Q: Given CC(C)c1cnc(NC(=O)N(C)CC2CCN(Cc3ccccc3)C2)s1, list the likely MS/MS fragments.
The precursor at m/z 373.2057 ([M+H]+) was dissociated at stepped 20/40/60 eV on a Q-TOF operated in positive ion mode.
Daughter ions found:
mz <- c(91.0545, 126.9966, 154.0200, 169.0439, 174.1284, 205.1715, 373.2071)
RelativeIntensity <- c(220, 26, 75, 538, 129, 1000, 98)
annotation <- c("C7H7+", "C4H3N2OS+", "C6H6N2OS+", "C7H9N2OS+", "C12H16N+", "C13H21N2+", "C20H29N4OS+")
Ion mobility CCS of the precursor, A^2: 189.6
